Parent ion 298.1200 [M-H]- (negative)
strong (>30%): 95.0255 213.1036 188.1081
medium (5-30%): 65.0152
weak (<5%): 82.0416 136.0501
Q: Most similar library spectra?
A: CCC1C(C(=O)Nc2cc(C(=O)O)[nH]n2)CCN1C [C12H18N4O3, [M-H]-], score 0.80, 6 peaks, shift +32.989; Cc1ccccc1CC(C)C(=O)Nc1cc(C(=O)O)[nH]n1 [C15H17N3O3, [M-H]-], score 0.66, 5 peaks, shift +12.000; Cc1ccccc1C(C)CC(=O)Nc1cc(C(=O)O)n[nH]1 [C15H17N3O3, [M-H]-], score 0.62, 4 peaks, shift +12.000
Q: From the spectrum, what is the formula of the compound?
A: C16H17N3O3
Q: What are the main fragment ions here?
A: 188.1081 C12H14NO-; 95.0255 C4H3N2O-; 65.0152 C3HN2-
Q: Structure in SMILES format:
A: CC1(c2ccccc2)CC(C(=O)Nc2cc(C(=O)O)[nH]n2)C1
Q: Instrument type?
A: Bruker timsTOF Pro 2
Q: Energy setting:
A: 40 eV
Q: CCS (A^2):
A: 175.4
